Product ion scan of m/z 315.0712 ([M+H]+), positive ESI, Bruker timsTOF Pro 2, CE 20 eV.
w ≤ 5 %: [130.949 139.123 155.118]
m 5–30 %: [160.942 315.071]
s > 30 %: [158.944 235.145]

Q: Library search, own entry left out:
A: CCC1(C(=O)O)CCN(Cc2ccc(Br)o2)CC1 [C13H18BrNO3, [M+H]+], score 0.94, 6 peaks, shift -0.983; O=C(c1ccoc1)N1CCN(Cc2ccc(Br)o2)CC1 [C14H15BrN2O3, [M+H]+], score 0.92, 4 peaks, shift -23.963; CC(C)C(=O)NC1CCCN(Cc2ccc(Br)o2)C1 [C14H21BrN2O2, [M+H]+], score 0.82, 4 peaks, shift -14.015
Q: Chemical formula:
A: C13H19BrN2O2
Q: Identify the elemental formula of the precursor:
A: C13H20BrN2O2+
Q: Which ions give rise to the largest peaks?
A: 235.145 C13H19N2O2+, 158.944 C5H4BrO+, 130.949 C4H4Br+
Q: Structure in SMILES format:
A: C1CCN(Cc2ccc(Br)o2)CC1CCC(N)=O
